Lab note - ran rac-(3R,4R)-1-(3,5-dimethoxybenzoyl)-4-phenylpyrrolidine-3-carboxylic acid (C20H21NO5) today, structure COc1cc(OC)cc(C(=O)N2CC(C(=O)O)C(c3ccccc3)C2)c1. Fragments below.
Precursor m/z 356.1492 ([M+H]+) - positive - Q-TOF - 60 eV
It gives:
  77.040 / 25
  92.026 / 10
  94.042 / 9
  107.013 / 24
  107.050 / 15
  122.037 / 100
  137.061 / 27
  165.056 / 10
CCS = 186.9
